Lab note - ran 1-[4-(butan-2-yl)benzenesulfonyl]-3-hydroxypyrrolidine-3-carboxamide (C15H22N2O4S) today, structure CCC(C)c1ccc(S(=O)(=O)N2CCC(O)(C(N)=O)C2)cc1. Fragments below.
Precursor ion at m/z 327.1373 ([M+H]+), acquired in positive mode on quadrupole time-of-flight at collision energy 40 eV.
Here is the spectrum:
- LESS ABUNDANT (5-30%): 84.044,95.060,113.071,131.086,181.069,197.064
- ABUNDANT (above 30% of base peak): 91.054,105.070,133.101,161.108
CCS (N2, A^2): 177.1
